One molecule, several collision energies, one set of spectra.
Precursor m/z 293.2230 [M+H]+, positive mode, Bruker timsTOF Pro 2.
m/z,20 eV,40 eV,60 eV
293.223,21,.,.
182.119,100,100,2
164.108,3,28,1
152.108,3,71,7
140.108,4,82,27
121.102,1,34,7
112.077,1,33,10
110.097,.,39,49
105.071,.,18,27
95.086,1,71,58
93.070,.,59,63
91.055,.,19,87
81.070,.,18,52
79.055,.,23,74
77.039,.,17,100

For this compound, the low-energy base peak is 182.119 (C10H16NO2+) and the high-energy base peak is 77.039 (C6H5+).
{"formula": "C17H28N2O2", "smiles": "O=C(NC1CC12CCCC2)N1CCC2(CCOCC2)CC1"}
